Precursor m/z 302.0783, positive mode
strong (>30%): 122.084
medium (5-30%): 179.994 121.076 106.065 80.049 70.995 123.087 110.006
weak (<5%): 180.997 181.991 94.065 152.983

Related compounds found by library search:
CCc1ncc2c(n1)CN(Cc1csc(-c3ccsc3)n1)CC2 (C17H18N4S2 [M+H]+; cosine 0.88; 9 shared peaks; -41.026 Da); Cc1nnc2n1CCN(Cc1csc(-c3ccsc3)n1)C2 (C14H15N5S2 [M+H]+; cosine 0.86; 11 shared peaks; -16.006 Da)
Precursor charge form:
[M+H]+
Neutral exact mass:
301.0707
Possible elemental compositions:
C15H15N3S2 (+0.9 ppm), C14H17ClFNOS (+2.3 ppm), C9H12ClF4N5 (-2.4 ppm), C8H13F2N3O7 (-3.8 ppm), C11H15ClF3NO3 (+5.9 ppm); 49 CHNOPSFCl formulas within 10 ppm
Empirical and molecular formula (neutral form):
C15H15N3S2
What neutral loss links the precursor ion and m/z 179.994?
C7H10N2
SMILES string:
CC(NCc1csc(-c2cccs2)n1)c1ccncc1
Instrument:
Bruker timsTOF Pro 2
Collision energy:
40 eV
Collision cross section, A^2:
162.5
